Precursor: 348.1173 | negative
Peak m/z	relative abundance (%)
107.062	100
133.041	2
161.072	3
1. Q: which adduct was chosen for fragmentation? [M-H]-
2. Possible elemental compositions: C17H17F2N3O3 (+2.2 ppm), C9H21F2N5O5S (+4.1 ppm), C9H22ClF2N7OS (-5.0 ppm), C10H20FN9S2 (-6.1 ppm), C13H26Cl2FNO4 (+6.5 ppm); 75 CHNOPSFCl formulas within 10 ppm
3. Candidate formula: C17H17F2N3O3
4. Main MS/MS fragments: 161.072 C9H9N2O-
5. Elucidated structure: Cc1cccc(NC(=O)CCNC(=O)c2cccc(OC(F)F)c2)n1
6. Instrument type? Bruker timsTOF Pro 2
7. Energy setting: 60 eV
8. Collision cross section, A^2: 178.2
